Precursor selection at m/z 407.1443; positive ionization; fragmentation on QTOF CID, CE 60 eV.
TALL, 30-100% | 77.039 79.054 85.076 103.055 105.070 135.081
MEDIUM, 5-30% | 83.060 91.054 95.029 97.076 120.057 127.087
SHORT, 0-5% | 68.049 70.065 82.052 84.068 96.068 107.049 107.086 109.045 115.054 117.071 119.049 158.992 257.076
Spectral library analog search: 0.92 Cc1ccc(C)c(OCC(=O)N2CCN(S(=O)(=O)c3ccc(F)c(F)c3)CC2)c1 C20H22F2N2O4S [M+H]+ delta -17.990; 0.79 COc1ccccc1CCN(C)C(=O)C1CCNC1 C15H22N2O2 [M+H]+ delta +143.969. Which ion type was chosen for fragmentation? [M+H]+. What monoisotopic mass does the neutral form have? 406.1363. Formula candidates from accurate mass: C20H23FN2O4S (+1.9 ppm), C16H27F4O3PS (+3.8 ppm), C12H19F5N6O4 (-4.4 ppm), C14H24FN6O3PS (+4.4 ppm); 174 CHNOPSFCl formulas within 10 ppm. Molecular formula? C20H23FN2O4S. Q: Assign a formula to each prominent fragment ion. 135.081 C9H11O+; 105.070 C8H9+; 103.055 C8H7+; 85.076 C4H9N2+; 79.054 C6H7+. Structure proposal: CCc1ccccc1OCC(=O)N1CCN(S(=O)(=O)c2ccc(F)cc2)CC1.
